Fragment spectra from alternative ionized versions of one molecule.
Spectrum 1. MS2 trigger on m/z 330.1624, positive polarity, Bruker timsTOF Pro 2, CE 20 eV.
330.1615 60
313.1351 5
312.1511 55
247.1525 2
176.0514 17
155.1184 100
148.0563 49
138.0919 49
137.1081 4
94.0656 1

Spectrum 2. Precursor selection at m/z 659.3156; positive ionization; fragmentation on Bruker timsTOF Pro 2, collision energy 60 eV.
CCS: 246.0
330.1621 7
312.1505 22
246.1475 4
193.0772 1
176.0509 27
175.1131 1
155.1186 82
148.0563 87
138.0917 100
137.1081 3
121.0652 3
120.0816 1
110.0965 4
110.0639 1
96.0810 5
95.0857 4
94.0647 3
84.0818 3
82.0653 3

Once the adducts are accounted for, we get 329.1551 from 330.1624 as [M+H]+, 329.1542 from 659.3156 as [2M+H]+.
What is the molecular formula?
C18H20FN3O2
Which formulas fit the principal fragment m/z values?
from the [M+H]+ precursor, 312.1511 C18H19FN3O+; 176.0514 C10H7FNO+; 155.1184 C8H15N2O+; 148.0563 C9H7FN+; 138.0919 C8H12NO+
Can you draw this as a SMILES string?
O=C(Cc1c[nH]c2cc(F)ccc12)NC1CCC(=O)NC12CCC2
